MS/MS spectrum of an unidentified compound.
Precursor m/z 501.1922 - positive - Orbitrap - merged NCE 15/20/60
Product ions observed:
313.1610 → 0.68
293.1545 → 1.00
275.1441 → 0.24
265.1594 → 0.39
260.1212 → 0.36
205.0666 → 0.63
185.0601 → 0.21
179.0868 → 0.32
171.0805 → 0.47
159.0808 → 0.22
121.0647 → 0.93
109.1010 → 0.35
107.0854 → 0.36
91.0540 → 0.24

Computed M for [M+H]+: 501.1922 - 1.0073 = 500.1849
formula_candidates=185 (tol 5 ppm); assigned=C25H31F3O5S; error=+1.0 ppm; rdbe=9
Annotated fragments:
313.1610 C17H23F2O3+, loss of C8H9FO2S
265.1594 C16H22FO2+, loss of C9H10F2O3S
260.1212 C16H17FO2+, loss of C9H15F2O3S
171.0805 C12H11O+, loss of C13H21F3O4S
121.0647 C8H9O+, loss of C17H23F3O4S
Verdict: Fluticasone propionate, formula C25H31F3O5S, SMILES CCC(=O)OC1(C(=O)SCF)C(C)CC2C3CC(F)C4=CC(=O)C=CC4(C)C3(F)C(O)CC21C.
Can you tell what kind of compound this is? Steroids and steroid derivatives / Steroid esters
